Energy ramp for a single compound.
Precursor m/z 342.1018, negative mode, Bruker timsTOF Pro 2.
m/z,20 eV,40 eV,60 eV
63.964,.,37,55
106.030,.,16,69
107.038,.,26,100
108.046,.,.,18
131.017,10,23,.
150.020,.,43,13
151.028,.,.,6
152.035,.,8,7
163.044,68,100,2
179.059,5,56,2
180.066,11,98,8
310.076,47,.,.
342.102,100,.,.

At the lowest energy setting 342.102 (C15H20NO6S-) is the base peak; at the highest, 107.038 (C6H5NO-) is.
Question: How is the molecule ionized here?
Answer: [M-H]-
Question: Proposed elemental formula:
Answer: C15H21NO6S
Question: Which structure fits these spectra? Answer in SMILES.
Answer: CCOC(=O)c1ccc(NS(=O)(=O)CC2(OC)CCC2)c(O)c1
